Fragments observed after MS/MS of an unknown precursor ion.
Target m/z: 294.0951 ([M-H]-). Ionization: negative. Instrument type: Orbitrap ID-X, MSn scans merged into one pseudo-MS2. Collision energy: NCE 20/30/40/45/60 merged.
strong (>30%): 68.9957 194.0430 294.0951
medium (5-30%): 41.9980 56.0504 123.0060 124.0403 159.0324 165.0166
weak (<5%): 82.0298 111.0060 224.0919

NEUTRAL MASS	295.1031
PRECURSOR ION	C12H15F3NO4-
FRAGMENTS	194.0430 C7H7F3NO2-; 165.0166 C6H4F3O2-; 124.0403 C6H6NO2-; 123.0060 C4H2F3O-; 111.0060 C3H2F3O-; 68.9957 CF3-; 56.0504 C3H6N-; 41.9980 CNO-
NEUTRAL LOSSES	C5H8O2 (a Boc group, as isobutene + CO2) to 194.0430
DIAGNOSTIC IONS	41.9980 = cyanate
FORMULA	C12H16F3NO4
RDBE	4
GROUPS	ketone, carbamate, trifluoromethyl
SMILES	CC(C)(C)OC(=O)N1CCC(=O)C(C(=O)C(F)(F)F)C1
